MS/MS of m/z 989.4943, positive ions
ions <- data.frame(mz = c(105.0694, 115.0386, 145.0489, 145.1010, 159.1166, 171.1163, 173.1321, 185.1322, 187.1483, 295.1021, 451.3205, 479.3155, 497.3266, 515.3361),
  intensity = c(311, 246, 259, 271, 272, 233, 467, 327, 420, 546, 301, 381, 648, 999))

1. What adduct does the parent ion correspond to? [M+H]+
2. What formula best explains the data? C48H76O21
3. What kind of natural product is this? Terpenoids / Triterpenoids
4. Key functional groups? ester, alcohol, methoxy, glycoside
5. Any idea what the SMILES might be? C12CC=C3C4CC(C)(C(=O)OC)CCC4(C(=O)OC4OC(CO)C(O)C(O)C4O)CCC3(C)C1(C)CCC1C(C)(CO)C(OC3OCC(OC4OC(CO)C(O)C(O)C4O)C(O)C3O)C(O)CC12C
6. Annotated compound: Esculentoside H
7. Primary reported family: Phytolaccaceae
8. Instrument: Orbitrap ID-X
9. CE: NCE 15/20/60 merged
